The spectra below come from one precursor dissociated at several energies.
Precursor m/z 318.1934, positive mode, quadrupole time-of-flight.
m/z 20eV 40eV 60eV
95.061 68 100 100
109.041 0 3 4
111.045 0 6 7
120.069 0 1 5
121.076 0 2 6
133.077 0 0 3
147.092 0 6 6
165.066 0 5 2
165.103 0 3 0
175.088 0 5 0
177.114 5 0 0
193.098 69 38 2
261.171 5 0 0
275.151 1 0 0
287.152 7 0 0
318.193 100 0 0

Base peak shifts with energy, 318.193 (C16H24N5O2+) first, then 95.061 (C5H7N2+) at the top of the ramp.
adduct: [M+H]+
formula: C16H23N5O2
smiles: CN(Cc1cnn(C)c1)C(=O)C1CCCOC1c1nccn1C
